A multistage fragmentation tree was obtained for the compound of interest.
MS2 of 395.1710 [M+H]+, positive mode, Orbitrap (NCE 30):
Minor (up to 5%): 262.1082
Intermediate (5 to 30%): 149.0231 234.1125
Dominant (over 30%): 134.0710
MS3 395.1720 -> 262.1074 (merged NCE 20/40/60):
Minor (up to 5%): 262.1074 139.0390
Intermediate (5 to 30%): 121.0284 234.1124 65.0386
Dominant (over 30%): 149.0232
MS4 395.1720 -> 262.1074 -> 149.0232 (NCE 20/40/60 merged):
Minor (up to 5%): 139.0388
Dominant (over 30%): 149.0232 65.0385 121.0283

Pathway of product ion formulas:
C21H23N4O4+ -(C7H7N3)-> C14H16NO4+ -(C6H11NO)-> C8H5O3+
{"formula": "C21H22N4O4", "smiles": "CCC(C)C(NC(=O)c1ccc2c(c1)OCO2)C(=O)Nc1nc2ccccc2[nH]1", "name": "N-(1H-1,3-BENZODIAZOL-2-YL)-2-[(2H-1,3-BENZODIOXOL-5-YL)FORMAMIDO]-3-METHYLPENTANAMIDE"}
